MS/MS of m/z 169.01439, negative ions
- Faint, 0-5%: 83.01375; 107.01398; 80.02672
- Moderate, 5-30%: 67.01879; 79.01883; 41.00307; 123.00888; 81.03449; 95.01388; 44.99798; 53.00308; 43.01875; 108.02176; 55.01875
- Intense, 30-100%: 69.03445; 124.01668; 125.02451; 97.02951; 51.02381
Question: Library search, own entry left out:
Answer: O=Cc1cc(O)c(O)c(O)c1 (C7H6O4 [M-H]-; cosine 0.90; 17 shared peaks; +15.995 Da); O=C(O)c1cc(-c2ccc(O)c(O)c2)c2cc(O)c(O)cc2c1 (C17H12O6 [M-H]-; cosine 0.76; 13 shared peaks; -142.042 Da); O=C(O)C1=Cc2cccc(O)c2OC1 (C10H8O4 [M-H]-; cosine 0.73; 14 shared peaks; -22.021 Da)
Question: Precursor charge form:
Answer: [M-H]-
Question: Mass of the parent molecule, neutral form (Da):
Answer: 170.0215
Question: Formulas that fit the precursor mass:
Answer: C7H6O5 (+0.8 ppm), C5H8F2O2S (+2.1 ppm), C8H10S2 (-4.3 ppm)
Question: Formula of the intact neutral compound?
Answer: C7H6O5
Question: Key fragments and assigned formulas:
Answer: 125.02451 C6H5O3-; 124.01668 C6H4O3-; 97.02951 C5H5O2-
Question: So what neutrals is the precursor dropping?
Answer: CO2 (carbon dioxide) to 125.02451
Question: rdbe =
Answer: 5
Question: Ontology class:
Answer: Benzoic acids and derivatives
Question: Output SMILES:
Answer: O=C(O)c1cc(O)c(O)c(O)c1
Question: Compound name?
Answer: Gallic acid
Question: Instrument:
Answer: Orbitrap ID-X
Question: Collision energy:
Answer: NCE 60%
